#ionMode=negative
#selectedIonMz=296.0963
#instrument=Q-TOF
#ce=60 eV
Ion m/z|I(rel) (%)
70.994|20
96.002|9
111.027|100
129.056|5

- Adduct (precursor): [M-H]-
- Monoisotopic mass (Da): 297.1035
- MolecularFormula: C14H19NO4S
- How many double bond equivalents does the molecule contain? 6
- In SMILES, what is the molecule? Cc1cc(C(=O)NCC2(C(=O)O)CCOCC2)sc1C
